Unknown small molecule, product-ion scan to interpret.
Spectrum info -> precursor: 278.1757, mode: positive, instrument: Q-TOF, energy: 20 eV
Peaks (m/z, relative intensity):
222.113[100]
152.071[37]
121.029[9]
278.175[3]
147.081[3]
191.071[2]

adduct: [M+H]+
formula: C16H23NO3
smiles: CNC(=O)c1ccc(OC2CC(OC(C)(C)C)C2)cc1
